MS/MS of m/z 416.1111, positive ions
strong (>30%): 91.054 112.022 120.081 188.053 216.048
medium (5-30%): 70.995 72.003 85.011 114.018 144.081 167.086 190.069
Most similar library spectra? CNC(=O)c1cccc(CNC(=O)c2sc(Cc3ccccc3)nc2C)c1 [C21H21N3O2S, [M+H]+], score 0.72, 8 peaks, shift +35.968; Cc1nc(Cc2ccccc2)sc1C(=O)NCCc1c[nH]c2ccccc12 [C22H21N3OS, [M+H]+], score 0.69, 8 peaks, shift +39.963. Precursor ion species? [M+H]+. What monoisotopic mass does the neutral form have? 415.1024. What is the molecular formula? C20H21N3O3S2. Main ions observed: 216.048 C12H10NOS+, 112.022 C5H6NS+, 91.054 C7H7+. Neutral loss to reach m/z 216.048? C8H12N2O2S. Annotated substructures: amide; sulfonamide; benzene ring; thiazole. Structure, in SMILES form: CNS(=O)(=O)c1ccc(CNC(=O)c2sc(Cc3ccccc3)nc2C)cc1. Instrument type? Bruker timsTOF Pro 2. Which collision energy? 60 eV. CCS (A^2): 196.8.
